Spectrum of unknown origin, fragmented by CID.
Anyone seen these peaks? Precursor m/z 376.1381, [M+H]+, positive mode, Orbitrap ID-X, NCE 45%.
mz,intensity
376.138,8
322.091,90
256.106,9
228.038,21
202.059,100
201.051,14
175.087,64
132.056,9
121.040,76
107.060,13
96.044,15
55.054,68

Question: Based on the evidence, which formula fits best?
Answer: C18H16F3N5O
Question: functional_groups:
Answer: amide; pyridine; imidazole; trifluoromethyl
Question: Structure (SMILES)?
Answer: c1ccc(N(CC2CC2)C(=O)c2cncc3nc(C(F)(F)F)n(C)c23)cn1
